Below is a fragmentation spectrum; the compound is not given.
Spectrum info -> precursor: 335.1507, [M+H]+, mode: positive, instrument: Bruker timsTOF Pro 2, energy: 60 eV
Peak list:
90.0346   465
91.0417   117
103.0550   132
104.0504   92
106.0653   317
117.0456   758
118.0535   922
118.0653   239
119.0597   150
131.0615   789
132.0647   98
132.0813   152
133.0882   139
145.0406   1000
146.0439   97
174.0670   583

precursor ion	C19H19N4O2+
fragments	174.0670 C9H8N3O+, 145.0406 C8H5N2O+, 131.0615 C8H7N2+, 118.0653 C8H8N+, 118.0535 C7H6N2+, 117.0456 C7H5N2+, 106.0653 C7H8N+, 90.0346 C6H4N+
formula	C19H18N4O2
rdbe	13
smiles	C1CCc2ccccc2N1C(=O)CNC(=O)c1ccc2[nH]ncc2c1
name	N-[2-oxo-2-(1,2,3,4-tetrahydroquinolin-1-yl)ethyl]-1H-indazole-5-carboxamide
